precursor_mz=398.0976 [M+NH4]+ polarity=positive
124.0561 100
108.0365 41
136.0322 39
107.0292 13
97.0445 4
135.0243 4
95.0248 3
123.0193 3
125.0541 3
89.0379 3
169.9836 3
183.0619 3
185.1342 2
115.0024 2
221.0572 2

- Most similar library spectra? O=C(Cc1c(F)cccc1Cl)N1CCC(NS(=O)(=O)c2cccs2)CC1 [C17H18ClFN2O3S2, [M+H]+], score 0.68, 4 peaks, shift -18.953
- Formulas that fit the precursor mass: C17H14F2N2O4S (-1.2 ppm), C9H22Cl2N6O2S2 (+4.0 ppm), C15H11F3N6OS (-7.7 ppm); 192 CHNOPSFCl formulas within 10 ppm
- Provide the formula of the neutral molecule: C17H14F2N2O4S
- Main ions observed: 135.0243 C8H4FO+, 124.0561 C7H7FN+, 107.0292 C7H4F+, 97.0445 C6H6F+
- Give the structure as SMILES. O=S(=O)(c1cc(C(=O)O)cc(F)c1C)N(CCC#N)c1ccc(F)cc1
- Which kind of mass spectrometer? Bruker timsTOF Pro 2
- Energy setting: 60 eV
- Collision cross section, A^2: 188.0
